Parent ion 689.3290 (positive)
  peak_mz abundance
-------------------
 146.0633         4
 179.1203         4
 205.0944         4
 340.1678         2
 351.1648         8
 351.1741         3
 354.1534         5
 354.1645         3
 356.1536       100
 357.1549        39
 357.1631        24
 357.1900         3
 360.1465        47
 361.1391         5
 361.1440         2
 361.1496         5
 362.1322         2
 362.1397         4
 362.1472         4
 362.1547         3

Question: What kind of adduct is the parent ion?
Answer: [2M+H]+
Question: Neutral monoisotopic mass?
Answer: 344.1597
Question: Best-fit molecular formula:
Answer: C16H20N6O3
Question: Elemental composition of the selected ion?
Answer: C32H41N12O6+
Question: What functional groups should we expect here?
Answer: ester, amide, methoxy, aniline nitrogen, benzene ring, piperazine
Question: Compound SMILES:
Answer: COC(=O)c1ccc(N2CCN(C(=O)Cn3cnnn3)C(C)C2)cc1
Question: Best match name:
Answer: methyl 4-{3-methyl-4-[2-(1H-1,2,3,4-tetrazol-1-yl)acetyl]piperazin-1-yl}benzoate
Question: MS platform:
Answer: Bruker timsTOF Pro 2
Question: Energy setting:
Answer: 20/40/60 eV combined
Question: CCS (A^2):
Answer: 260.6
